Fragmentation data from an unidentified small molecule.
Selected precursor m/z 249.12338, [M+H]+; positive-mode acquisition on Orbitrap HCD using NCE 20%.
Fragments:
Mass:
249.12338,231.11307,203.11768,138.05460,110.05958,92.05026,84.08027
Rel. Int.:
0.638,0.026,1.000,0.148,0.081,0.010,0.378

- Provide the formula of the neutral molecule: C13H16N2O3
- Propose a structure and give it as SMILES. Cc1cccc(C(=O)N2CCCCC2C(=O)O)n1
